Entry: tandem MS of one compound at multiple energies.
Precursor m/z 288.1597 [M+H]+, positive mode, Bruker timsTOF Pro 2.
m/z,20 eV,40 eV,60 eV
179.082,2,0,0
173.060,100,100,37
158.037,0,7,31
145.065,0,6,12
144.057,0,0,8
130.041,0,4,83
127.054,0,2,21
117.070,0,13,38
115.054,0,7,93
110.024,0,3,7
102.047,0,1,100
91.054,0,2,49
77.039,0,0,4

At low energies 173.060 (C11H9O2+) dominates the spectrum; 102.047 (C8H6+) does so at high energies.
FRAGMENTS: 173.060 C11H9O2+; 158.037 C10H6O2+; 145.065 C10H9O+; 130.041 C9H6O+; 127.054 C10H7+; 117.070 C9H9+; 115.054 C9H7+; 102.047 C8H6+
FORMULA: C17H21NO3
SMILES: CCc1oc2ccccc2c1C(=O)NCC1CCOCC1
